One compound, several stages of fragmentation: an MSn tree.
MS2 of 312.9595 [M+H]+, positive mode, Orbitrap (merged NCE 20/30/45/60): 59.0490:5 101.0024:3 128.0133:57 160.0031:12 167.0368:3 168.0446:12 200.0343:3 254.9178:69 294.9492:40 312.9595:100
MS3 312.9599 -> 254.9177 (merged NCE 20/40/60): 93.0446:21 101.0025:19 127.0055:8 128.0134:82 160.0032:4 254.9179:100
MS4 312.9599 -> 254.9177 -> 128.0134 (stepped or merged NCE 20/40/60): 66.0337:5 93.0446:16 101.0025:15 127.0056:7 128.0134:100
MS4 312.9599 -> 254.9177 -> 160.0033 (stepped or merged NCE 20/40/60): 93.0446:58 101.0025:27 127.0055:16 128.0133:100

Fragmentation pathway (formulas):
C8H11ClIN2O+ -(C3H6O)-> C5H5ClIN2+ -(I)-> C5H5ClN2+
FORMULA: C8H10ClIN2O
SMILES: CC(CO)Nc1cc(I)c(Cl)cn1
